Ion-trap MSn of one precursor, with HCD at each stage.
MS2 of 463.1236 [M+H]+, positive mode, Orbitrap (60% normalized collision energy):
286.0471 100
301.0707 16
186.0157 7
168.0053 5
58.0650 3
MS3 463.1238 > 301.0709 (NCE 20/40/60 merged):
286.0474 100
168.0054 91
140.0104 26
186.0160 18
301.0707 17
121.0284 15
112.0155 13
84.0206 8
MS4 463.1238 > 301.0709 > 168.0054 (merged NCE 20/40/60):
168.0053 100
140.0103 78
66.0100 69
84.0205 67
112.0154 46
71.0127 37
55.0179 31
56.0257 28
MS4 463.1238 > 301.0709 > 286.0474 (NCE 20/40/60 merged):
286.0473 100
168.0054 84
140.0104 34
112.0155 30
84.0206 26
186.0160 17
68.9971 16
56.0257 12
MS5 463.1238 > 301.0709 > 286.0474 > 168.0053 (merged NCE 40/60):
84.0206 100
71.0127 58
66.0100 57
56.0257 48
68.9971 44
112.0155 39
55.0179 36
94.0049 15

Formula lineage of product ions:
C22H23O11+ -(C6H10O5)-> C16H13O6+ -(CH3)-> C15H10O6+
1. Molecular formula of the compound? C22H22O11
2. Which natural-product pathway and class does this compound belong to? Shikimates and Phenylpropanoids > Flavonoids > Flavones
3. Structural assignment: c12cc(OC3OC(CO)C(O)C(O)C3O)c(OC)c(O)c1c(=O)cc(-c1ccc(O)cc1)o2
4. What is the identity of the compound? Homoplantaginin
5. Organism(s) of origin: Salvia rosmarinus, Scutellaria albida, among others
